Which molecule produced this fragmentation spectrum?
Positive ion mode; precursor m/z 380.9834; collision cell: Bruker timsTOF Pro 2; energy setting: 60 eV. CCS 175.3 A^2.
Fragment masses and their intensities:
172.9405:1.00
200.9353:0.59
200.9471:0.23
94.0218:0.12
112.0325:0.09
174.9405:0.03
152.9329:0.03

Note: [M+H]+ assumed; M = 380.9834 - 1.0073 = 379.9761 Da.
Allowing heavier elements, C14H10BrFN4OS fits at +4.9 ppm (RDBE 11).
Sub-formulas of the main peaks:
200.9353 C7H3BrFO+, loss of C7H8N4S
172.9405 C6H3BrF+, loss of C8H8N4OS
94.0218 C6H3F+, loss of C8H8BrN4OS
Bond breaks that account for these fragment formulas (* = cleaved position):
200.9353 *C(=O)c1cc(F)ccc1Br
172.9405 *c1cc(F)ccc1Br
94.0218 *c1ccc(F)cc1*
Identified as c1c(F)ccc(Br)c1C(=O)Nc1nc(-c2cnn(C)c2)cs1 (molecular formula C14H10BrFN4OS).
